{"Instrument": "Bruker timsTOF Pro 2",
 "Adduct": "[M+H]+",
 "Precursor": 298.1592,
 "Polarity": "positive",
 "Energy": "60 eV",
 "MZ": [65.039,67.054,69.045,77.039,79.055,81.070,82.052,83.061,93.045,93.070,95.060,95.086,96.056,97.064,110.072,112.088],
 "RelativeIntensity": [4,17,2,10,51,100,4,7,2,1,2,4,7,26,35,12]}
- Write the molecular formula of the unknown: C14H23N3O2S
- Functional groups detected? aniline nitrogen; sulfonamide; pyrazole
- What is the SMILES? n1(C)ccc(N(C)S(=O)(=O)CC23CCC(CC2)CC3)n1
